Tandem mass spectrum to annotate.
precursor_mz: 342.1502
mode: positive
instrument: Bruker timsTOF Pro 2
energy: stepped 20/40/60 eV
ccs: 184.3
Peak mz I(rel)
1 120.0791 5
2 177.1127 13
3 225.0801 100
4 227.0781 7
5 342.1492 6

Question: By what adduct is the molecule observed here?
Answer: [M+Na]+
Question: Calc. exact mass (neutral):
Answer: 319.1606
Question: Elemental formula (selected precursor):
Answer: C18H25NNaO2S+
Question: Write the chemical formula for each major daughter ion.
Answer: 227.0781 C14H13NS+; 225.0801 C9H16NNaO2S+; 177.1127 C9H16NNaO+; 120.0791 C6H11NNa+
Question: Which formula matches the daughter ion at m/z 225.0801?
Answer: C9H16NNaO2S+
Question: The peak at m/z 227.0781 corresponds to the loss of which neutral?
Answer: C4H12NaO2
Question: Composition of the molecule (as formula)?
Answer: C18H25NO2S
Question: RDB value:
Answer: 7
Question: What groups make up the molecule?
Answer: amide; benzene ring
Question: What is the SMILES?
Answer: CC(C(=O)NC1CCCCC1)S(=O)CC=Cc1ccccc1
